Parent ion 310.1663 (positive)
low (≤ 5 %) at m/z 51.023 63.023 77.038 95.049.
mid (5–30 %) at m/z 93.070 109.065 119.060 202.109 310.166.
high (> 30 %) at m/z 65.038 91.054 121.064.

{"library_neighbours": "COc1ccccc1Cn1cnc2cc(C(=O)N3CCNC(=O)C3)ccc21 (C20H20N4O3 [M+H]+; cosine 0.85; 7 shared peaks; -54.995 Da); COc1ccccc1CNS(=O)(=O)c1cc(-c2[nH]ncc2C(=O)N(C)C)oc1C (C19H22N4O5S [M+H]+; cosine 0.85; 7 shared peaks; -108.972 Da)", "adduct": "[M+H]+", "formula": "C17H19N5O", "diagnostic_ions": "91.054 = benzyl/tropylium, 77.038 = phenyl", "name": "6-(3,5-dimethyl-1H-pyrazol-1-yl)-N-[(2-methoxyphenyl)methyl]pyrimidin-4-amine", "smiles": "COc1ccccc1CNc1cc(-n2nc(C)cc2C)ncn1", "instrument": "Orbitrap ID-X, MSn scans merged into one pseudo-MS2", "collision_energy": "NCE 20/30/40/60 merged"}
